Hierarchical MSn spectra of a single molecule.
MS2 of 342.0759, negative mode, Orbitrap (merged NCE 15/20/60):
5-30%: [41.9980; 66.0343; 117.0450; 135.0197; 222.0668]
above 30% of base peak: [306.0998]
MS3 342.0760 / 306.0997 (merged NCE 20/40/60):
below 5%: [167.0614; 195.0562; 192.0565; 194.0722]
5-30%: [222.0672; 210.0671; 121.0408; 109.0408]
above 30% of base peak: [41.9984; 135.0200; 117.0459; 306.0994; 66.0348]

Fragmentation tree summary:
C16H13ClN5O2-, minus ClH gives C16H12N5O2-
1. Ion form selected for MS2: [M+Cl]-
2. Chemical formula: C16H13N5O2
3. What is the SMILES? o1nc(Cn2cccc2C(=O)Nc2cccc(C#N)c2)nc1C
